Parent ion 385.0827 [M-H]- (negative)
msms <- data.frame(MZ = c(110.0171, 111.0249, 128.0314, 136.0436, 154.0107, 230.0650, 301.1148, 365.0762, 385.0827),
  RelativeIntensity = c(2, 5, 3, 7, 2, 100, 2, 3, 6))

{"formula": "C17H17F3N2O3S", "smiles": "CCC(C)NS(=O)(=O)c1ccc(F)c(C(=O)Nc2ccc(F)c(F)c2)c1", "instrument": "Orbitrap ID-X", "collision_energy": "NCE 30%"}
